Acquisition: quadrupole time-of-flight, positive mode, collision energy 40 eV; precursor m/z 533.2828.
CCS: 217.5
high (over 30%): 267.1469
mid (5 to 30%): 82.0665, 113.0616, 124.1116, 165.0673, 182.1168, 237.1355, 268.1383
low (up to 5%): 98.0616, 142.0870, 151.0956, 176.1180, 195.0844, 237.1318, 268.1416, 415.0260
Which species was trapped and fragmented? [2M+H]+. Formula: C12H18N4O3. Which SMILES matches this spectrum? CC1(C(=O)N2CCC(O)(Cn3ccnn3)C2)COC1.
